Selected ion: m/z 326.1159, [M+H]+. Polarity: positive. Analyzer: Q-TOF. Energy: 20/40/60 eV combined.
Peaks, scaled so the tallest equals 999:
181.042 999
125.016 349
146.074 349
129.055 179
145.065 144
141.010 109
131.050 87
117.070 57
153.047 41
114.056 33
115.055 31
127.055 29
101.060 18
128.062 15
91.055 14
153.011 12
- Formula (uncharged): C16H20ClNO4
- SMILES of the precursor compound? COC(=O)CC(C)C(=O)NC1CCCOc2cc(Cl)ccc21
- Compound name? methyl 3-[(8-chloro-2,3,4,5-tetrahydro-1-benzoxepin-5-yl)carbamoyl]-3-methylpropanoate
